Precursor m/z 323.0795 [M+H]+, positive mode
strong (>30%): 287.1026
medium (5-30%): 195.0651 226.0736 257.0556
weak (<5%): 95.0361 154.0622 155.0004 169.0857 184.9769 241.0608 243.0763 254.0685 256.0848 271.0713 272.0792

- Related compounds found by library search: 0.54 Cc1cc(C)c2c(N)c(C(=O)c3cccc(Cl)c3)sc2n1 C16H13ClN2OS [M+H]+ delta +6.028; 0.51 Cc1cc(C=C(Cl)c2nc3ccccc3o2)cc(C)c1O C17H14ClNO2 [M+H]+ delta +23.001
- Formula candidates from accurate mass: C15H15ClN2O4 (+0.6 ppm), C10H16Cl2N6O2 (+3.2 ppm), C10H15ClF4N2O3 (+4.6 ppm); 41 CHNOPSFCl formulas within 5 ppm
- Formula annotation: C15H15ClN2O4
- Peak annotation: 287.1026 C15H15N2O4+; 257.0556 C13H9N2O4+; 226.0736 C13H10N2O2+; 195.0651 C10H11O4+
- RDBE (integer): 9
- Functional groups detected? amide; methoxy; benzene ring; pyridine; aryl chloride
- SMILES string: COc1cc(C(=O)Nc2cccc(Cl)n2)cc(OC)c1OC
- Instrument: Orbitrap ID-X
- Energy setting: NCE 30
